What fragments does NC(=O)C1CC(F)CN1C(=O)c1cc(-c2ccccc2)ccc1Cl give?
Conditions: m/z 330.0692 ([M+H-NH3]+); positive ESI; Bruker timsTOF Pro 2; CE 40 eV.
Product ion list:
(152.0621 : 70.1)
(187.0314 : 10.4) (C12H8Cl+)
(215.0259 : 100.0) (C13H8ClO+)
